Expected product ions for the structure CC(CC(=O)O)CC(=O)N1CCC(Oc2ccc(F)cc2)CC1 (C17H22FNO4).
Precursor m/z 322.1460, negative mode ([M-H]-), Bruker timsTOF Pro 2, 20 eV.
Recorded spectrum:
(210.113 100) [C11H16NO3-];(322.147 99) [C17H21FNO4-];(111.025 69) [C6H4FO-];(127.040 20) [C6H7O3-];(83.051 7) [C5H7O-]
Ion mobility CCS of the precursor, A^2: 180.2
